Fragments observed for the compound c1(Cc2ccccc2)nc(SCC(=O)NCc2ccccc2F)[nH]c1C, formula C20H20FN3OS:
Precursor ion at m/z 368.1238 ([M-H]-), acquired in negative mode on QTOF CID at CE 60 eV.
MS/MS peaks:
MAJOR, 30-100%: 125.018 [C5H5N2S-], 201.049 [C11H9N2S-], 202.057 [C11H10N2S-]
MODERATE, 5-30%: 83.991 [C3H2NS-], 116.050 [C8H6N-], 160.023 [C9H6NS-], 187.034 [C10H7N2S-], 215.065 [C12H11N2S-]
